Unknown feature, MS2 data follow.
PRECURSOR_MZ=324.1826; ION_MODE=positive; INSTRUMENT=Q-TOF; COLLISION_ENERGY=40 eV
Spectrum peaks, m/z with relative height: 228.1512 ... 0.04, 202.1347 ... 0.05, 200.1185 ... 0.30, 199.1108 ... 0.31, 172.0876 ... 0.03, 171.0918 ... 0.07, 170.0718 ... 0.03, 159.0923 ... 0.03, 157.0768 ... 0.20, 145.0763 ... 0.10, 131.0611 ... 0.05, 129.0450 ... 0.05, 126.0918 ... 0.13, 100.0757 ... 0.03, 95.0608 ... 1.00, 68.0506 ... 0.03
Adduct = [M+H]+
Formula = C18H21N5O
Smiles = CC(C(=O)N1CCCN(c2ccc(C#N)cc2)CC1)n1cccn1
